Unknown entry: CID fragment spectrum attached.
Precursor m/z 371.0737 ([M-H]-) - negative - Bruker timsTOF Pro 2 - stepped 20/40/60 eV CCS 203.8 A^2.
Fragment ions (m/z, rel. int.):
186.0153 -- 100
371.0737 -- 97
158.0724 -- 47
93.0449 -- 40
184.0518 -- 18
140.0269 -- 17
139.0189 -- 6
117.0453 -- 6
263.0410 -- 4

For [M-H]- the neutral molecule weighs 371.0737 + 1.0073 = 372.0810.
Candidates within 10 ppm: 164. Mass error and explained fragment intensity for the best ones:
C18H17ClN4OS -0.5 ppm, 100%
C14H16N2O10 +1.3 ppm, 100%
C15H12N6O6 -2.3 ppm, 100%
On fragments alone C18H17ClN4OS and C14H16N2O10 are a draw. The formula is C18H17ClN4OS (-0.5 ppm, RDBE 12).
So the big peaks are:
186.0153 C8H9ClNS-, loss of C10H7N3O
184.0518 C10H6N3O-, loss of C8H10ClNS
158.0724 C9H8N3-, loss of C9H8ClNOS
140.0269 C7H7ClN-, loss of C11H9N3OS
93.0449 C5H5N2-, loss of C13H11ClN2OS
Portions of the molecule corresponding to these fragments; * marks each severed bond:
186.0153 *Nc1ccc(Cl)c(CSC)c1
184.0518 *C(=O)c1cnn(-c2ccccn2)c1C
158.0724 *c1cnn(-c2ccccn2)c1C
140.0269 *Cc1cc(N*)ccc1Cl
Conclusion: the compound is CSCc1cc(NC(=O)c2cnn(-c3ccccn3)c2C)ccc1Cl, formula C18H17ClN4OS.
